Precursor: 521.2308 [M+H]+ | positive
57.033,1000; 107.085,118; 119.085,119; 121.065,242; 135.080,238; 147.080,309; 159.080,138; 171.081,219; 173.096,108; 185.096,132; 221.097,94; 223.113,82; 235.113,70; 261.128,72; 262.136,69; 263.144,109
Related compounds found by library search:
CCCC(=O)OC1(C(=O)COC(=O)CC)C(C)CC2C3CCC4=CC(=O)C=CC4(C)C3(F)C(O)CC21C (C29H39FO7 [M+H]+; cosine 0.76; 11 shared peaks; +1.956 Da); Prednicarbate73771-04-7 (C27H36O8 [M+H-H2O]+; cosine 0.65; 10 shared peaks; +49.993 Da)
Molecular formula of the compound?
C28H37ClO7
Q: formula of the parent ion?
C28H38ClO7+
What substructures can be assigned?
ester, ketone, alcohol, steroid-type tetracycle
Give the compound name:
Beclomethasone dipropionate
Output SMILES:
CCC(=O)OCC(=O)C1(OC(=O)CC)C(C)CC2C3CCC4=CC(=O)C=CC4(C)C3(Cl)C(O)CC21C
MS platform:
Orbitrap ID-X
Collision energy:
NCE 60
